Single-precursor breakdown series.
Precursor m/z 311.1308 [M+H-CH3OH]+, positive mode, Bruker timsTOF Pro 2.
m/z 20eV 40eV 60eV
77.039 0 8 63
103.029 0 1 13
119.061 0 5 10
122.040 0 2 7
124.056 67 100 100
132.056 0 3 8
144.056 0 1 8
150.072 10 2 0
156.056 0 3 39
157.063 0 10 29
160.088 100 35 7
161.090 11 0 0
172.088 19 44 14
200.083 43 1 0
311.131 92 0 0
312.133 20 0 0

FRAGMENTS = 150.072 C9H9FN+, 119.061 C7H7N2+, 103.029 C6H3N2+, 77.039 C6H5+
FORMULA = C18H19FN4O2
SMILES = CCC(C)n1nccc1NC(=O)Cc1coc(-c2ccc(F)cc2)n1
